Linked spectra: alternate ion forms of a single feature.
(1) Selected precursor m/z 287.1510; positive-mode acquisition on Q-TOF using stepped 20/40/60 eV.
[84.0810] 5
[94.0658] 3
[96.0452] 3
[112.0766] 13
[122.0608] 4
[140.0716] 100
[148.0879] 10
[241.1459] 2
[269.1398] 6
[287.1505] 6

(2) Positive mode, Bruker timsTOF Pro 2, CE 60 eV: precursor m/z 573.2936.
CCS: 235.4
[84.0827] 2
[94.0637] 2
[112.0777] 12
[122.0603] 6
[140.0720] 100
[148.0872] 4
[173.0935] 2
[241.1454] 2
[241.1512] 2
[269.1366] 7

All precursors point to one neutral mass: 286.1437 from 287.1510 as [M+H]+, 286.1432 from 573.2936 as [2M+H]+.
{"formula": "C15H18N4O2", "fragments": "from the [2M+H]+ precursor, 148.0872 C8H10N3+, 140.0720 C7H10NO2+, 122.0603 C7H8NO+", "smiles": "Cc1n[nH]c2cc(NC(=O)CC3CCN(C)C3=O)ccc12", "name": "N-(3-methyl-1H-indazol-6-yl)-2-(1-methyl-2-oxopyrrolidin-3-yl)acetamide"}
